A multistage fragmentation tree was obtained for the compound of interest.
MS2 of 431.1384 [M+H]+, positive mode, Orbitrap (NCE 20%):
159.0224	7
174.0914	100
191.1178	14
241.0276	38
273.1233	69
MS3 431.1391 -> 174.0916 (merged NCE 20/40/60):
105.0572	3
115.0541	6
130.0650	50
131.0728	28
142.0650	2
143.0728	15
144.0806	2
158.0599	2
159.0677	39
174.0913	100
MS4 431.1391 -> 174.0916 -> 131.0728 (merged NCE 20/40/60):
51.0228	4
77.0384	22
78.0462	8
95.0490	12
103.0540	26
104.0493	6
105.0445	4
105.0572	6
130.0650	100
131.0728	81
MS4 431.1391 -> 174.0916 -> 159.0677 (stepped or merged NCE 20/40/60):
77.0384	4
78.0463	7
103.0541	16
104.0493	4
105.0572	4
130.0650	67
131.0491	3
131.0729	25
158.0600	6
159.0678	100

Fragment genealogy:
C20H23N4O5S+ -(C9H11N3O4S)-> C11H12NO+ -(C2H3O)-> C9H9N+
C20H23N4O5S+ -(C9H11N3O4S)-> C11H12NO+ -(CH3)-> C10H9NO+
Formula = C20H22N4O5S
Smiles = COc1ccc2[nH]cc(CCNC(=O)c3sc(NC(=O)CCC(=O)O)nc3C)c2c1
Name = EiM08-26631
